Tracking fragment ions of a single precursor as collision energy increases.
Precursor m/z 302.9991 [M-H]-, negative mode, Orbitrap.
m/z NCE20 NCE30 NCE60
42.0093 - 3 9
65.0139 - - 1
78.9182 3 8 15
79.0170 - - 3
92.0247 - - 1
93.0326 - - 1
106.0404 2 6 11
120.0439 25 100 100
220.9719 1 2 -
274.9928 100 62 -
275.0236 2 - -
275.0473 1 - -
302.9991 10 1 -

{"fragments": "78.9182 Br-", "formula": "C11H9BrN6", "name": "1-(4-bromophenyl)-5-(3-methyl-1H-pyrazol-4-yl)-1H-tetraazole", "smiles": "Cc1[nH]ncc1-c1nnnn1-c1ccc(Br)cc1"}
